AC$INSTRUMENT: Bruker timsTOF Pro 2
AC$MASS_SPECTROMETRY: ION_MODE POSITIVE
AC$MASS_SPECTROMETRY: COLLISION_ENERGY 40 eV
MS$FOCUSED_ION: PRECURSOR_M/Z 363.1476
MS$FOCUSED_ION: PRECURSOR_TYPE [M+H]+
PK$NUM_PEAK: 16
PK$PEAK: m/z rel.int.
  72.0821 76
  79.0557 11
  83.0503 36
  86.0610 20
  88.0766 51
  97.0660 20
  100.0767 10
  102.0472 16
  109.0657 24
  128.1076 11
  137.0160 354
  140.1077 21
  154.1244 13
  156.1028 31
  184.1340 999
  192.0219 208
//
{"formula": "C19H23ClN2O3", "smiles": "Clc1cccc(-c2cnc(CN3CCOCC4(CCOCC4)C3)o2)c1", "name": "11-{[5-(3-chlorophenyl)-1,3-oxazol-2-yl]methyl}-3,8-dioxa-11-azaspiro[5.6]dodecane"}
